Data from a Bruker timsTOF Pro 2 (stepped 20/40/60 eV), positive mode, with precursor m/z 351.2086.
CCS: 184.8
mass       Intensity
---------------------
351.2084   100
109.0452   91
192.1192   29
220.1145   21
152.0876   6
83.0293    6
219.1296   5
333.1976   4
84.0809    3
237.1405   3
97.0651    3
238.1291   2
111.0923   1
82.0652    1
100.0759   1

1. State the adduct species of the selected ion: [M+H]+
2. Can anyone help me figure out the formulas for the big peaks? 333.1976 C19H26FN2O2+; 220.1145 C13H15FNO+; 219.1296 C13H16FN2+; 192.1192 C12H15FN+; 152.0876 C9H11FN+; 109.0452 C7H6F+; 84.0809 C5H10N+
3. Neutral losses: H2O (water) to 333.1976
4. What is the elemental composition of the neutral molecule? C19H27FN2O3
5. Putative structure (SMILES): C1CCN(Cc2cccc(F)c2)CC1C(=O)NC1(CO)CCOCC1
6. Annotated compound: 1-[(3-fluorophenyl)methyl]-N-[4-(hydroxymethyl)oxan-4-yl]piperidine-3-carboxamide
